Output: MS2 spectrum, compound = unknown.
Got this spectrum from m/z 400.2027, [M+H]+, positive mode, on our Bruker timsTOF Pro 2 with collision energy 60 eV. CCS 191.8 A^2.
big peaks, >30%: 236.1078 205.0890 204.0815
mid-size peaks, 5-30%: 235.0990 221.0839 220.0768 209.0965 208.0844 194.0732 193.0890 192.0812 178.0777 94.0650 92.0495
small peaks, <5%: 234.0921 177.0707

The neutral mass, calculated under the [M+H]+ assumption, is 400.2027 - 1.0073 = 399.1954 Da.
Of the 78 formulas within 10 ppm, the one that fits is C25H25N3O2 (+1.9 ppm, RDBE 15).
What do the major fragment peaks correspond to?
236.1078 C16H14NO+, loss of C9H12N2O
221.0839 C15H11NO+, loss of C10H15N2O
220.0768 C15H10NO+, loss of C10H16N2O
205.0890 C15H11N+, loss of C10H15N2O2
204.0815 C15H10N+, loss of C10H16N2O2
193.0890 C14H11N+, loss of C11H15N2O2
192.0812 C14H10N+, loss of C11H16N2O2
Our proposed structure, COc1ccc(-c2[nH]c3ccccc3c2CCC(=O)N(C)Cc2cccnc2)cc1, matches the formula C25H25N3O2.
